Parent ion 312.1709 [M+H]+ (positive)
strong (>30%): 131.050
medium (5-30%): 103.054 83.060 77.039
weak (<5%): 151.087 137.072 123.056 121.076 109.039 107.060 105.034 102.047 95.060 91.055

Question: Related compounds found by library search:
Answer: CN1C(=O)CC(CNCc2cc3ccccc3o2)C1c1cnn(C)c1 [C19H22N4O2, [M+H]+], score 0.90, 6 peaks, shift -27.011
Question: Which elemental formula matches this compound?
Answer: C18H21N3O2
Question: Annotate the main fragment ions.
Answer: 131.050 C9H7O+; 103.054 C8H7+; 77.039 C6H5+
Question: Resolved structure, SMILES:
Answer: Cn1nccc1C1OCCC1CNCc1cc2ccccc2o1
Question: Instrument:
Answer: Bruker timsTOF Pro 2
Question: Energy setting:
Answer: 60 eV
Question: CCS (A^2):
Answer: 164.8
